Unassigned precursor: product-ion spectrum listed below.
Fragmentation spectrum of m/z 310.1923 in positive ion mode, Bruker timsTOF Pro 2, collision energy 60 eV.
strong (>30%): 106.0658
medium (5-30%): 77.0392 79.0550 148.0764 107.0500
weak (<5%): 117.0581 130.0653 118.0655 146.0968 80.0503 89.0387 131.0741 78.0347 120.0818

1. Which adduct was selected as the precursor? [M+H]+
2. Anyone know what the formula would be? C19H23N3O
3. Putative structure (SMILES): CC(=O)Nc1cccc(CN2CCC(c3ccccn3)CC2)c1
